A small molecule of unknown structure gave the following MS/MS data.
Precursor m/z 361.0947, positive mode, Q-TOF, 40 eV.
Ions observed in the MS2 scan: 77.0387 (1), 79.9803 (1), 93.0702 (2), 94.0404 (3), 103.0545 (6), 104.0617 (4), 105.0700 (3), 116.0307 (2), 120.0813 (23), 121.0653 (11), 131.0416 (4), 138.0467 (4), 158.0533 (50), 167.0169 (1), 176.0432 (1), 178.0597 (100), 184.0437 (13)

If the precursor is [M+H]+, then M = 361.0947 - 1.0073 = 360.0874 Da.
Candidate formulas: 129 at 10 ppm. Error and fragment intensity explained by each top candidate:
C11H16F4N4O3S -1.4 ppm, 100%
C14H15F3N4O2S +1.8 ppm, 100%
C10H17N8O3PS -2.1 ppm, 100%
C12H12N10O2S +2.5 ppm, 100%
C11H17ClN8O2S -2.6 ppm, 100%
Fragment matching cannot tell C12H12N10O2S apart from C14H15F3N4O2S; the correct formula is C14H15F3N4O2S (+1.8 ppm, RDBE 8).
Identify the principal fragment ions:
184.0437 C8H10NO2S+, loss of C6H6F3N3
178.0597 C6H7F3N3+, loss of C8H9NO2S
138.0467 C6H5FN3+, loss of C8H11F2NO2S
131.0416 C5H5F2N2+, loss of C9H11FN2O2S
105.0700 C8H9+, loss of C6H7F3N4O2S
103.0545 C8H7+, loss of C6H9F3N4O2S
Confirmed: CC(c1ccc(S(N)(=O)=O)cc1)N(C)c1nccc(C(F)(F)F)n1 (C14H15F3N4O2S).
Stereochemistry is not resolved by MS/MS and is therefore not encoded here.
